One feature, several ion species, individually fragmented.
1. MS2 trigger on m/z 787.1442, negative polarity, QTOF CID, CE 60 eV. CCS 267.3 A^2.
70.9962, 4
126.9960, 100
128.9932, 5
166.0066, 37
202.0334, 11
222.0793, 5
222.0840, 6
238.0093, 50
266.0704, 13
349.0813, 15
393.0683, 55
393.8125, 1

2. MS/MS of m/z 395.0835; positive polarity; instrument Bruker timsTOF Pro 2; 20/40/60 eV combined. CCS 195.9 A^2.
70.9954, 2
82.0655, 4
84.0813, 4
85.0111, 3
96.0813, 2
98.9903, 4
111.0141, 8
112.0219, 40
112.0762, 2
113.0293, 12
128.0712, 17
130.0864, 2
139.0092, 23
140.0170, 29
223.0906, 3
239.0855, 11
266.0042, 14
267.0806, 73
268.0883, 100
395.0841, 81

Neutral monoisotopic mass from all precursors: 394.0757 from 787.1442 as [2M-H]-, 394.0762 from 395.0835 as [M+H]+.
Q: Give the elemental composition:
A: C18H19ClN2O4S
Q: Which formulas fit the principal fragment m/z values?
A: from the [2M-H]- precursor, 202.0334 C11H8NOS-; 126.9960 C6H4ClO-
Q: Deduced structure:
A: Clc1ccc(OCc2nc(C)c(C(=O)N3CCC(C)(C(=O)O)C3)s2)cc1
